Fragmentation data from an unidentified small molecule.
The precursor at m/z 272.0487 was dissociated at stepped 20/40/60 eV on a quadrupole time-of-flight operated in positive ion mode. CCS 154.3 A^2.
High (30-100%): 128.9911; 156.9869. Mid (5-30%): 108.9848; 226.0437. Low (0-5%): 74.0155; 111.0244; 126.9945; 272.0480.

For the [M+H]+ case the neutral comes to 272.0487 - 1.0073 = 271.0414 Da.
The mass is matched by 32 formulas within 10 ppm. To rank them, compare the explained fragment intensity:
C12H11ClFNO3 +1.0 ppm, 100%
C11H11FNO4P +1.7 ppm, 100%
C8H12F2NO5P -2.6 ppm, 100%
C10H10FN3O3S -4.7 ppm, 100%
C11H14NO3PS -6.6 ppm, 100%
Peak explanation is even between C12H11ClFNO3 and C11H11FNO4P. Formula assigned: C12H11ClFNO3 (+1.0 ppm, RDBE 7).
Annotated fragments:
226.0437 C11H10ClFNO+, loss of formic acid (or H2O + CO) (CH2O2)
156.9869 C7H3ClFO+, loss of C5H9NO2
128.9911 C6H3ClF+, loss of C6H9NO3
It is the C12H11ClFNO3 compound drawn as c1(Cl)ccc(F)c(C(=O)N2CCCC2C(=O)O)c1.
